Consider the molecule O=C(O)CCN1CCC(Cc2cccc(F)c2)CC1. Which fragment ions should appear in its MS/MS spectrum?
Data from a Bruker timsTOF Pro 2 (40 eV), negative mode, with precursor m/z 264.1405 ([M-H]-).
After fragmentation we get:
strong (>30%): 109.0459 [C7H6F-] 135.0613 [C9H8F-]
medium (5-30%): 133.0452 [C9H6F-]
weak (<5%): 115.0547 [C9H7-] 190.1053 [C12H13FN-] 192.1184 [C12H15FN-]
CCS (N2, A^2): 171.3
